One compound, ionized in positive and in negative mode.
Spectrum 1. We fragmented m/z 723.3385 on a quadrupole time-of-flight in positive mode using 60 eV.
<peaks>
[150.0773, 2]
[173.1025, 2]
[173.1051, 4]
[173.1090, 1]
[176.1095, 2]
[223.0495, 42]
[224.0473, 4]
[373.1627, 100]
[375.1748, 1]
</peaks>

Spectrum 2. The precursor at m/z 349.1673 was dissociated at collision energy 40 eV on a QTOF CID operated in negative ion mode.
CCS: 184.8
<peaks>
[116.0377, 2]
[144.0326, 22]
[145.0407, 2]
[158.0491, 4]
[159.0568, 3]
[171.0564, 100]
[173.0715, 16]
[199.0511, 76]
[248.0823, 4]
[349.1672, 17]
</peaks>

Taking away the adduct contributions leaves 350.1746 from 723.3385 as [2M+Na]+, 350.1746 from 349.1673 as [M-H]-.
Which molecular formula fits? C20H22N4O2. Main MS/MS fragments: from the [2M+Na]+ precursor, 373.1627 C20H22N4NaO2+, 173.1051 C9H14N2Na+. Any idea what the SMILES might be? CC(C)C(NC(=O)CCc1nc2ccccc2c(=O)[nH]1)c1ccccn1.
